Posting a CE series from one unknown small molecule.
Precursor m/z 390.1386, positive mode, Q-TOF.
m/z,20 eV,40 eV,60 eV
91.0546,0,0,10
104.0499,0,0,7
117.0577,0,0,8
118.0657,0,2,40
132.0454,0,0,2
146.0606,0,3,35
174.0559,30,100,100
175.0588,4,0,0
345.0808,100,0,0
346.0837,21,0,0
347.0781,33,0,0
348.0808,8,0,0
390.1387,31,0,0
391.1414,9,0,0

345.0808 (C18H15ClFN2O2+) is most intense at low collision energy but is overtaken by 174.0559 (C10H8NO2+) at high collision energy.
The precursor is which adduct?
[M+H]+
Label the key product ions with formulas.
345.0808 C18H15ClFN2O2+, 174.0559 C10H8NO2+, 118.0657 C8H8N+
Composition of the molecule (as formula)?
C20H21ClFN3O2
Structural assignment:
CN(C)C(CNC(=O)c1ccc2c(c1)CCC(=O)N2)c1c(F)cccc1Cl
Proposed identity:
N-[2-(2-chloro-6-fluorophenyl)-2-(dimethylamino)ethyl]-2-oxo-1,2,3,4-tetrahydroquinoline-6-carboxamide
